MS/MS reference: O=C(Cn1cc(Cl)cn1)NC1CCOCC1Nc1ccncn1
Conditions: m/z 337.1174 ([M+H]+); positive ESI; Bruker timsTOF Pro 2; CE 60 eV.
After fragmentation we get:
79.0298: 17%; 83.0494: 24%; 95.0607: 15%; 96.0562: 69%; 108.0561: 47%; 115.0064: 100%; 120.0564: 24%; 122.0717: 15%; 131.0611: 10%; 132.0560: 17%; 148.0875: 25%; 160.0878: 20%
CCS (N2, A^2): 179.4
